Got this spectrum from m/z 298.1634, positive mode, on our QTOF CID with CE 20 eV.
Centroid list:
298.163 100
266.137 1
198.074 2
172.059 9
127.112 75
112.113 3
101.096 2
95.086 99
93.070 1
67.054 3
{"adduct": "[M+H]+", "formula": "C13H22F3NO3", "smiles": "COC1(C)CC(NC(=O)CCOCC(F)(F)F)C1(C)C"}
